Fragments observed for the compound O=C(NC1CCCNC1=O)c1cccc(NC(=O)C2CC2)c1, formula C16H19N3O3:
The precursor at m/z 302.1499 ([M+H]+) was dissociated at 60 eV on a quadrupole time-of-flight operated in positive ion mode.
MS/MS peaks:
188.0709 → 30 [C11H10NO2+]
160.0764 → 39 [C10H10NO+]
132.0809 → 21 [C9H10N+]
130.0655 → 20 [C9H8N+]
120.0447 → 20 [C7H6NO+]
117.0578 → 91 [C8H7N+]
115.0546 → 42
105.0706 → 25
94.0291 → 18 [C5H4NO+]
92.0499 → 100 [C6H6N+]
90.0342 → 36 [C6H4N+]
69.0339 → 40 [C4H5O+]
